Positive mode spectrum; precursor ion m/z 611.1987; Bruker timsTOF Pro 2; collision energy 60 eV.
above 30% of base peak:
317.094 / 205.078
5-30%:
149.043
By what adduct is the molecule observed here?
[2M+Na]+
Best-fit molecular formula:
C14H18N2O3S
Canonical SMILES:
Cc1csc(C2CCN(C(=O)C3(C(=O)O)CC3)CC2)n1
